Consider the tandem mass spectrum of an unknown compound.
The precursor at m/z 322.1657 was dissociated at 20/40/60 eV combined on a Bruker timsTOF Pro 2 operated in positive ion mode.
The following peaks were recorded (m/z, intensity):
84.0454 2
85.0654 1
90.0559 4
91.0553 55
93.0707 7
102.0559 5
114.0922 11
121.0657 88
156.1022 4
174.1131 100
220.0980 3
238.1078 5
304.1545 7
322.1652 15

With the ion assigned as [M+H]+, the free molecule has mass 322.1657 - 1.0073 = 321.1584.
Searched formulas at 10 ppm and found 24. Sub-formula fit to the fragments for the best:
C10H23N7O3S +0.4 ppm, 100%
C17H23NO5 +2.5 ppm, 100%
C11H24N5O4P +5.7 ppm, 100%
C10H20FN7O4 +7.3 ppm, 100%
Parsimony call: C17H23NO5 (+2.5 ppm, RDBE 7) beats C10H23N7O3S, which covers the fragments equally but needs more heteroatom kinds.
Peak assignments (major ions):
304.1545 C17H22NO4+, loss of water (H2O)
238.1078 C12H16NO4+, loss of C5H8O
174.1131 C8H16NO3+, loss of C9H8O2
121.0657 C8H9O+, loss of C9H15NO4
114.0922 C6H12NO+, loss of C11H12O4
93.0707 C7H9+, loss of C10H15NO5
91.0553 C7H7+, loss of C10H17NO5; benzyl/tropylium
Suggested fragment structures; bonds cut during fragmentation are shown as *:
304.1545 *C(=O)CCN(C(=O)Cc1ccccc1OC)C1CCOCC1
238.1078 *N(CCC(=O)O)C(=O)Cc1ccccc1OC
174.1131 *N(CCC(=O)O)C1CCOCC1
121.0657 *Cc1ccccc1OC
Spectrum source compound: COc1ccccc1CC(=O)N(CCC(=O)O)C1CCOCC1, C17H23NO5.
